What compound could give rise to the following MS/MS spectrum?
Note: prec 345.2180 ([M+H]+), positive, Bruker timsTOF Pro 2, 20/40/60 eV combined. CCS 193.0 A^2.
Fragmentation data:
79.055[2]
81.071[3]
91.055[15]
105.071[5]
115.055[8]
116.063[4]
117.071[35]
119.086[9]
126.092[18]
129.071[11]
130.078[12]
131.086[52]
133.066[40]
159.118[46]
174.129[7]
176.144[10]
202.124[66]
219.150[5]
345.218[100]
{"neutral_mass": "344.2100", "formula": "C20H28N2O3", "rdbe": "8", "groups": "carboxylic acid, urea, benzene ring, pyrrolidine", "smiles": "c1cc(CC)ccc1C1CCN(C(=O)NC2CCC(C(=O)O)CC2)C1", "name": "4-{[3-(4-ethylphenyl)pyrrolidine-1-carbonyl]amino}cyclohexane-1-carboxylic acid"}
